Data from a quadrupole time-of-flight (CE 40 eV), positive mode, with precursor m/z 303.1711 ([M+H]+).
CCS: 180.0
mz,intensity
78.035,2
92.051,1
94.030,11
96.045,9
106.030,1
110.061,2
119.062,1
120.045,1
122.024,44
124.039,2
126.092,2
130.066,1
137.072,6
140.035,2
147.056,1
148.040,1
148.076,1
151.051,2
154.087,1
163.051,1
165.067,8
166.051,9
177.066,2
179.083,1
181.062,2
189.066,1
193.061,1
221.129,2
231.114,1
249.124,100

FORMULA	C17H22N2O3
GROUPS	amide, pyridine, morpholine
SMILES	O=C(c1ccnc(OC2CCC2)c1)N1CCOC(C2CC2)C1
